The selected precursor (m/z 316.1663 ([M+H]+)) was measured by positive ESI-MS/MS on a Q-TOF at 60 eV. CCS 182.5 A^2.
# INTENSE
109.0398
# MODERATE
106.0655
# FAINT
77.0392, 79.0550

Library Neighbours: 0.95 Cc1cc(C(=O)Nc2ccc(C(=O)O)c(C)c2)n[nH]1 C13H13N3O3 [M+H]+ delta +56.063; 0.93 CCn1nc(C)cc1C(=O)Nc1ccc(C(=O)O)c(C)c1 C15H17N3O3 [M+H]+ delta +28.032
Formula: C17H21N3O3
Smiles: Cc1ccc(NC(=O)c2cc(C)n(C(C)(C)C)n2)cc1C(=O)O
